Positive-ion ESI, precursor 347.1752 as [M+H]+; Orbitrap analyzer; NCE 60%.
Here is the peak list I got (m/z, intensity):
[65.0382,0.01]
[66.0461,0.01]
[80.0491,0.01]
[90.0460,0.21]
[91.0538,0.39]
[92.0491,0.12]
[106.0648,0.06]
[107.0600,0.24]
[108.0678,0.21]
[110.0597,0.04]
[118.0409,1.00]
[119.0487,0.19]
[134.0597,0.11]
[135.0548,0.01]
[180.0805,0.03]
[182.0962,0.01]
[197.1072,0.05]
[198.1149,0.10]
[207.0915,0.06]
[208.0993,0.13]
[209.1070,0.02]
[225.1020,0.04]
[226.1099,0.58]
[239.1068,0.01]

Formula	C22H22N2O2
Smiles	Cc1ccc(OCc2ccc(C(=O)NCc3cccnc3)cc2)cc1C
